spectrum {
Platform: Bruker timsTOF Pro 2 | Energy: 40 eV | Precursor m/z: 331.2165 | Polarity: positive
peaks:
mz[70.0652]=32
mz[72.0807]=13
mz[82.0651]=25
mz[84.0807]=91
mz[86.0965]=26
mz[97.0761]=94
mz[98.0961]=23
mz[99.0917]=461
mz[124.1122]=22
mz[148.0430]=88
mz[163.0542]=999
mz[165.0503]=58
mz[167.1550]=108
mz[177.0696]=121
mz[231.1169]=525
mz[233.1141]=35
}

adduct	[M+H]+
precursor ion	C15H31N4O2S+
formula	C15H30N4O2S
groups	tertiary amine, sulfonamide, piperidine, piperazine
smiles	CN1CCN(S(=O)(=O)N2CCC(N3CCCCC3)CC2)CC1
